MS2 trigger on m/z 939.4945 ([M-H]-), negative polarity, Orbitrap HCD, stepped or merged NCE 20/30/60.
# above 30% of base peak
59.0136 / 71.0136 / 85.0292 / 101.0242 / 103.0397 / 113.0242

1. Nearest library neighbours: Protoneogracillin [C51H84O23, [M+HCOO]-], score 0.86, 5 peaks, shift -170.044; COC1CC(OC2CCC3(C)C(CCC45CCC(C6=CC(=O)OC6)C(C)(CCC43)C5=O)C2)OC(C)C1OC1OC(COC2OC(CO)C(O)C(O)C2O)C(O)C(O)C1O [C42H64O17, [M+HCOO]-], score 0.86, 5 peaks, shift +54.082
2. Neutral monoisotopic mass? 940.5032
3. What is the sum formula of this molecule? C48H76O18
4. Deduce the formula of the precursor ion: C48H75O18-
5. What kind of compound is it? Terpene glycosides
6. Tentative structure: CC1CCC2(C(=O)O)CCC3(C(=O)O)C(=CCC4C5(C)CCC(OC6OC(CO)C(O)C(OC7OC(C)C(OC8OC(C)C(O)C(O)C8O)C(O)C7O)C6O)C(C)(C)C5CCC43C)C2C1C
